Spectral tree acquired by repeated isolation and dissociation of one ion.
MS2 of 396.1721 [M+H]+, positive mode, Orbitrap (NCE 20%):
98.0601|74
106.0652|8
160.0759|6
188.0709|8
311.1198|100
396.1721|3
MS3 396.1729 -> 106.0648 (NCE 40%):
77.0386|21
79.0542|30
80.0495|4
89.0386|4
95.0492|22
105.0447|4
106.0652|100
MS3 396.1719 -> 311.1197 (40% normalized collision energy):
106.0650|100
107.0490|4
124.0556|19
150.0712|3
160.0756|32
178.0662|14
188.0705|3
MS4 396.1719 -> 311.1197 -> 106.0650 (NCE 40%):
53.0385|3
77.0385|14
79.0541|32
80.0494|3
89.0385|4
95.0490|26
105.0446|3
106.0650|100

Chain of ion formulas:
C22H23FN3O3+ -(C15H15FN2O3)-> C7H8N+
C22H23FN3O3+ -(C4H7NO)-> C18H16FN2O2+ -(C11H8FNO2)-> C7H8N+
Neutral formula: C22H22FN3O3
Assigned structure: O=C(Nc1ccc(CN2CCCC2=O)cc1)C1CC(=O)N(c2ccccc2F)C1
